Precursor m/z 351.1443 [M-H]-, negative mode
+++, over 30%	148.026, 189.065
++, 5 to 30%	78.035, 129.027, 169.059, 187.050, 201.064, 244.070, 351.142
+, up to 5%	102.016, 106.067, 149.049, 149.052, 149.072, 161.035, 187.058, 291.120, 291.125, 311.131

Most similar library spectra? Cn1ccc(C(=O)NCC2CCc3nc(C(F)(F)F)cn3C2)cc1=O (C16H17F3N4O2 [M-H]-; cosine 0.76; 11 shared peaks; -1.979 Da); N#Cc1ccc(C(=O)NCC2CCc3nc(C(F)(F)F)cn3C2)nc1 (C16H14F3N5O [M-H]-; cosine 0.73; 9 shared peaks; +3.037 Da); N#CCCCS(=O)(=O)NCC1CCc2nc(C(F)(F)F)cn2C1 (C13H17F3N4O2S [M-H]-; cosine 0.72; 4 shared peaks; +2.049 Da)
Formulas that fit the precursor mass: C17H19F3N4O (+1.4 ppm), C13H24F4O6 (+1.9 ppm), C11H21F5N4O3 (-5.1 ppm); 61 CHNOPSFCl formulas within 10 ppm
What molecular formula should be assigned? C17H19F3N4O
Index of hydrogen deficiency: 9
Structure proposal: CCc1cnccc1C(=O)NCC1CCc2nc(C(F)(F)F)cn2C1
MS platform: Bruker timsTOF Pro 2
CE: 40 eV
Collision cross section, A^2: 184.8
